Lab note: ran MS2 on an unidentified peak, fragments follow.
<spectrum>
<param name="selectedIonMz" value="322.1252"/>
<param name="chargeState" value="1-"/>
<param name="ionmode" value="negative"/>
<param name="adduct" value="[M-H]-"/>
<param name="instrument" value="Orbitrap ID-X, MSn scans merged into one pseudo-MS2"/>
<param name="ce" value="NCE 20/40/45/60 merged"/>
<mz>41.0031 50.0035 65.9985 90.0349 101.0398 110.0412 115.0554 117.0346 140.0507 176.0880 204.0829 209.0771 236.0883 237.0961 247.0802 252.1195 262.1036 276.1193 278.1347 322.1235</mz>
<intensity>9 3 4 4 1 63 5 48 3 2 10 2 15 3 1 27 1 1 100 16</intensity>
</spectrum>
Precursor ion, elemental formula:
C20H17FNO2-
Product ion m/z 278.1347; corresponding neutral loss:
CO2
What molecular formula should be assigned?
C20H18FNO2
Notes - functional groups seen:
benzene ring, pyridine, aryl fluoride
Structure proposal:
CC(C)c1cc(O)c(-c2ccccc2)c(=O)n1-c1ccc(F)cc1
